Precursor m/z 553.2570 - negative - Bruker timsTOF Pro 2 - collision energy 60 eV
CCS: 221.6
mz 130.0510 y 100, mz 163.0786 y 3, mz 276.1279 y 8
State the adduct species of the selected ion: [2M-H]-. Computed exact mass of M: 277.1314. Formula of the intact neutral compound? C15H19NO4. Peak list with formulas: 130.0510 C5H8NO3-. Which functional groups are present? carboxylic acid; amide; benzene ring; morpholine. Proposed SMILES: CC(CC(=O)N1CCOC(C(=O)O)C1)c1ccccc1.
